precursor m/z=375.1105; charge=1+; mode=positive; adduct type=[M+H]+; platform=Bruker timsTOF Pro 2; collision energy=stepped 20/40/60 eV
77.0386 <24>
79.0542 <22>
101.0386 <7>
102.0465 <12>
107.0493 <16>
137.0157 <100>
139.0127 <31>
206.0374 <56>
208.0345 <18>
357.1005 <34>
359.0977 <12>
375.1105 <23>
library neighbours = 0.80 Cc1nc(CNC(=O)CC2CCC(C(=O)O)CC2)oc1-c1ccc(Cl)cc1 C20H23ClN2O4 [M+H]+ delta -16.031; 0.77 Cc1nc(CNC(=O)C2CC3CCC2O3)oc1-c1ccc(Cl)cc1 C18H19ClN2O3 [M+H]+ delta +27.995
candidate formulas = C19H19ClN2O4 (-0.3 ppm), C20H20ClFN2S (+3.3 ppm), C12H16ClF5N6 (-3.4 ppm), C15H14F4N4O3 (+8.1 ppm), C13H25F2N2O2PS2 (-8.3 ppm); 143 CHNOPSFCl formulas within 10 ppm
formula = C19H19ClN2O4
precursor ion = C19H20ClN2O4+
diagnostic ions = 77.0386 = phenyl
name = 5-({[5-(4-chlorophenyl)-4-methyl-1,3-oxazol-2-yl]methyl}carbamoyl)spiro[2.3]hexane-1-carboxylic acid
smiles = Cc1nc(CNC(=O)C2CC3(C2)CC3C(=O)O)oc1-c1ccc(Cl)cc1
